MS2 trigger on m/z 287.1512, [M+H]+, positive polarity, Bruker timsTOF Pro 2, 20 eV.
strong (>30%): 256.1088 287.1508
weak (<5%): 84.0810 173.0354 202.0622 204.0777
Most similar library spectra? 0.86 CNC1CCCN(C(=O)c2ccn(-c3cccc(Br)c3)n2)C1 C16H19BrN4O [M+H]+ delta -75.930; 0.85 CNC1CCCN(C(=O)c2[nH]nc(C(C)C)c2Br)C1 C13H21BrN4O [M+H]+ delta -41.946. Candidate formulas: C15H18N4O2 (+3.3 ppm), C9H20F2N4O4 (-4.7 ppm), C15H26OS2 (+4.9 ppm), C10H16F2N8 (-9.3 ppm); 22 CHNOPSFCl formulas within 10 ppm. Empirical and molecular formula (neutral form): C15H18N4O2. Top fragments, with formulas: 256.1088 C14H14N3O2+. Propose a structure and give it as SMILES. CNCC1CCCN1C(=O)c1cc(-c2ccncc2)on1.
